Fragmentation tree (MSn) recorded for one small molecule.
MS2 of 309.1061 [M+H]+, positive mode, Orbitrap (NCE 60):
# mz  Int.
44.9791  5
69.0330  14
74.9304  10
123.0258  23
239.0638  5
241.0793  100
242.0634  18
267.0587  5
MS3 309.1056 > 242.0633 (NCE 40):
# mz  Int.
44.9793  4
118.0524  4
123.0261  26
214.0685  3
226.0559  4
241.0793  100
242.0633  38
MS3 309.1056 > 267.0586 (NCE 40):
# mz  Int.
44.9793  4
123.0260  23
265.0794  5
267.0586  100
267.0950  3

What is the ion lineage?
C18H17N2OS+ -(C3H6)-> C15H11N2OS+
formula: C18H16N2OS
smiles: Cc1ccc2sc(-c3ccc(NC(=O)C4CC4)cc3)nc2c1
